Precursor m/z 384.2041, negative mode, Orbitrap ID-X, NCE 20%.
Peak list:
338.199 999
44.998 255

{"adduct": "[M+HCOO]-", "formula": "C19H25N5O", "smiles": "Cc1ccc(Nc2cccc(C(=O)NCC3(C)CCNCC3)c2)nn1", "name": "N-[(4-methylpiperidin-4-yl)methyl]-3-[(6-methylpyridazin-3-yl)amino]benzamide"}
